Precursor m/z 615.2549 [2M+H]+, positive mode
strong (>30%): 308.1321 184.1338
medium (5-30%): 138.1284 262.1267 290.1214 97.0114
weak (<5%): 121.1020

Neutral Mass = 307.1242
Formula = C16H21NO3S
Name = 1-[2-(thiophen-3-yl)acetyl]-decahydroquinoline-2-carboxylic acid
Smiles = O=C(O)C1CCC2CCCCC2N1C(=O)Cc1ccsc1
Instrument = Bruker timsTOF Pro 2
Collision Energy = 20/40/60 eV combined
Ccs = 240.4
